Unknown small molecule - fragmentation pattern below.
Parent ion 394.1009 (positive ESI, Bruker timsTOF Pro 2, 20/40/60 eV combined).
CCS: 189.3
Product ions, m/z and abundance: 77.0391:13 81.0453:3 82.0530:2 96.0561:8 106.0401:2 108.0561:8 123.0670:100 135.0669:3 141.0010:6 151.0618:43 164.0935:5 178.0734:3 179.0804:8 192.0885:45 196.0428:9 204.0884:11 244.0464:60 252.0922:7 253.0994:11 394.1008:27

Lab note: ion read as [M+H]+, so M = 394.1009 - 1.0073 = 393.0936 Da.
Mass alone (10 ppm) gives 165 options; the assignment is C16H19N5O3S2, error +1.8 ppm, RDBE 10.
Peak-by-peak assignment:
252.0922 C10H14N5OS+, loss of C6H6O2S
204.0884 C9H10N5O+, loss of C7H10O2S2
196.0428 C9H10NO2S+, loss of C7H10N4OS
192.0885 C8H10N5O+, loss of C8H10O2S2
164.0935 C7H10N5+, loss of C9H10O3S2
151.0618 C6H7N4O+, loss of C10H13NO2S2
141.0010 C6H5O2S+, loss of C10H15N5OS
123.0670 C5H7N4+, loss of C11H13NO3S2
77.0391 C6H5+, loss of C10H15N5O3S2; phenyl
Bond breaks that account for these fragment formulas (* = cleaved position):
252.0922 *NC(CCSC)c1nc(-c2ccn(C)n2)no1
204.0884 *CCC(N*)c1nc(-c2ccn(C)n2)no1
196.0428 *CCC(*)NS(=O)(=O)c1ccccc1
192.0885 *CC(N*)c1nc(-c2ccn(C)n2)no1
The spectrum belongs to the C16H19N5O3S2 compound c1cn(C)nc1-c1noc(C(CCSC)NS(=O)(=O)c2ccccc2)n1.
